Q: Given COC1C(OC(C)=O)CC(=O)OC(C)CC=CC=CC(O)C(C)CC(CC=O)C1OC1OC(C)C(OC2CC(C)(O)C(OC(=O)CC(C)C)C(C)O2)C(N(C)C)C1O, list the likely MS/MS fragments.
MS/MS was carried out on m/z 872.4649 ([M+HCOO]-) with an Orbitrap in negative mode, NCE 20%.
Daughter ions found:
347.1868	12	C20H27O5-
245.1393	14	C12H21O5-
201.1130	32	C10H17O4-
183.1024	11	C10H15O3-
172.0977	16	C8H14NO3-
172.0616	19
157.0869	100	C8H13O3-
139.0763	9	C8H11O2-
129.0918	37	C7H13O2-
105.0191	11
101.0605	16	C5H9O2-
59.0134	61	C2H3O2-
